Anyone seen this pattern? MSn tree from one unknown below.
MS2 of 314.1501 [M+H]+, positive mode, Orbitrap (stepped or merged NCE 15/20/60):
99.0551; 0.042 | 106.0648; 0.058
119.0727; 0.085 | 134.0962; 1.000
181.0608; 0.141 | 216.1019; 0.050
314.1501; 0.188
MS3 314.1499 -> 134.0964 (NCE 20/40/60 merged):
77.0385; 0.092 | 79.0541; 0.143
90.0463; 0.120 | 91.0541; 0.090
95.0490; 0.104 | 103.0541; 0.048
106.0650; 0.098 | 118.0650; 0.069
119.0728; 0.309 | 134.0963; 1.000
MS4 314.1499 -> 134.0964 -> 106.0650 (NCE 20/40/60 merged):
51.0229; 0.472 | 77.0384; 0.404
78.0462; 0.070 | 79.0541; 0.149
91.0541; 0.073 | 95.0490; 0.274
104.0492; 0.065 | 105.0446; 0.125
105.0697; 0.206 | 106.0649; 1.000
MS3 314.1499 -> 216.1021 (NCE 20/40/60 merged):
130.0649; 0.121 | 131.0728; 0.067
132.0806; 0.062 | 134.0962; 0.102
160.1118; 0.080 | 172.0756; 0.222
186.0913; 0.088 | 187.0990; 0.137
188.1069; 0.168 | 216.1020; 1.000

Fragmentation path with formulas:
C17H20N3O3+ -(C8H8N2O3)-> C9H12N+ -(C2H4)-> C7H8N+
C17H20N3O3+ -(C4H6N2O)-> C13H14NO2+
Formula	C17H19N3O3
Smiles	CCc1ccc(N2CC(C(=O)Nc3cc(C)on3)CC2=O)cc1
